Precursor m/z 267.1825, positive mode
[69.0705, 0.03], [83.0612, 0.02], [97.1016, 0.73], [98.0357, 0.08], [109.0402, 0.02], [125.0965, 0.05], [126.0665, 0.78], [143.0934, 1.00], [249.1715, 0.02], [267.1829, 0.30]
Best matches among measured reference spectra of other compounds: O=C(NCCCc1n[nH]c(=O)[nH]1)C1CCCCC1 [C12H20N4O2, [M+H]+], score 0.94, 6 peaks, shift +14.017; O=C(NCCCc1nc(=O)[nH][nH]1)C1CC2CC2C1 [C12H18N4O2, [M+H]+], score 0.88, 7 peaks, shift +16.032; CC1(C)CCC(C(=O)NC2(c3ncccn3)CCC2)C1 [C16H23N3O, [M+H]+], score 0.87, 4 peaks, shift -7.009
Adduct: [M+H]+
Candidate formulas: C10H23FN4O3 (-0.7 ppm), C13H22N4O2 (+3.6 ppm), C8H23ClN8 (+6.8 ppm); 7 CHNOPSFCl formulas within 10 ppm
Anyone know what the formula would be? C13H22N4O2
Precursor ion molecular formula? C13H23N4O2+
Main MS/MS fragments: 143.0934 C5H11N4O+; 126.0665 C5H8N3O+; 125.0965 C8H13O+; 98.0357 C3H4N3O+; 97.1016 C7H13+
Contained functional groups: amide
Connectivity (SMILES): O=C(NCCCc1nc(=O)[nH][nH]1)C1CCCCCC1
Which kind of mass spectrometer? Bruker timsTOF Pro 2
Energy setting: stepped 20/40/60 eV
Collision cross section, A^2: 170.4
